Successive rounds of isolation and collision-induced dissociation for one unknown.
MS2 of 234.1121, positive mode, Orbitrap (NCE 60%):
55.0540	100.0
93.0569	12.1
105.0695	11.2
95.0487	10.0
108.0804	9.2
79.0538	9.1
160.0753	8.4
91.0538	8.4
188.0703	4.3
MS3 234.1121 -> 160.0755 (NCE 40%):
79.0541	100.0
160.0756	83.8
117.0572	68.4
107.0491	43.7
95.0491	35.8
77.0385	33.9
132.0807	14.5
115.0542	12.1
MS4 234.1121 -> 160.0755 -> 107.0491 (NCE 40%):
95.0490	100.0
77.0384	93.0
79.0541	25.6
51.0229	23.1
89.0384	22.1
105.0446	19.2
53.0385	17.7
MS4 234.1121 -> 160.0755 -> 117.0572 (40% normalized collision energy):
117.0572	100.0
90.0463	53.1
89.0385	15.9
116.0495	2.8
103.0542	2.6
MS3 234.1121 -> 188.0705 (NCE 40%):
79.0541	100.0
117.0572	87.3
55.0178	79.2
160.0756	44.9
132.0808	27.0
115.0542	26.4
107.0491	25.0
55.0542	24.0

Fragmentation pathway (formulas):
C13H16NO3+ -(C3H6O2)-> C10H10NO+ -(C3H3N)-> C7H7O+
C13H16NO3+ -(C3H6O2)-> C10H10NO+ -(C2H3O)-> C8H7N+
C13H16NO3+ -(C2H6O)-> C11H10NO2+
{"adduct": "[M+H]+", "formula": "C13H15NO3", "smiles": "Cc1ccc(C(=O)O)cc1NC(=O)C1CCC1"}
